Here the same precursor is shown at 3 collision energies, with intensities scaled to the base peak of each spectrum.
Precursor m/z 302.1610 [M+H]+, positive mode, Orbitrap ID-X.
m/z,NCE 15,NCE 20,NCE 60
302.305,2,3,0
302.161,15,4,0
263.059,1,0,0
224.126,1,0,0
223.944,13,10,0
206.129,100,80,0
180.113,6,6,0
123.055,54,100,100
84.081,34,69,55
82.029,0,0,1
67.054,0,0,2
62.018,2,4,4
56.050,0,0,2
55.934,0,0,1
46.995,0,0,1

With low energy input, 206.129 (C11H16N3O+) is the prominent product ion; with high energy input, 123.055 (C6H7N2O+) is.
- Give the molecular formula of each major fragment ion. 206.129 C11H16N3O+; 123.055 C6H7N2O+; 84.081 C5H10N+
- What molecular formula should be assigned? C15H19N5O2
- Best-matching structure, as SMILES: c1(C)[nH]nc(C)c1C(=O)N1CCCC(Oc2cnccn2)C1
